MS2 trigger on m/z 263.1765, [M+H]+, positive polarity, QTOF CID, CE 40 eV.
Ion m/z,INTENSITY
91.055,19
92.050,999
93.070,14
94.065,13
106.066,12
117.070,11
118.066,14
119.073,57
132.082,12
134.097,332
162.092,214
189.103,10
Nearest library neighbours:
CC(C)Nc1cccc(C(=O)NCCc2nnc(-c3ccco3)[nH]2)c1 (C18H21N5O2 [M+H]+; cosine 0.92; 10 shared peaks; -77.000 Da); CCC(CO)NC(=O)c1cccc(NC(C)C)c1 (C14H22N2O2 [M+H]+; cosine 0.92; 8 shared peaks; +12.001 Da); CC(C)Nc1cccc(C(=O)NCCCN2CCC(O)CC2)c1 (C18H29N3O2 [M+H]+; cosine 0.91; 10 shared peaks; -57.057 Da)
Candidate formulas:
C13H27O3P (-2.1 ppm), C15H22N2O2 (+4.2 ppm), C10H20F2N6 (-9.6 ppm); 8 CHNOPSFCl formulas within 10 ppm
Give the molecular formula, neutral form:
C15H22N2O2
Major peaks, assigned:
162.092 C10H12NO+, 134.097 C9H12N+, 119.073 C8H9N+, 92.050 C6H6N+
Top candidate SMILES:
CC(C)Nc1cccc(C(=O)N(CCO)C2CC2)c1
Identify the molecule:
N-cyclopropyl-N-(2-hydroxyethyl)-3-[(propan-2-yl)amino]benzamide
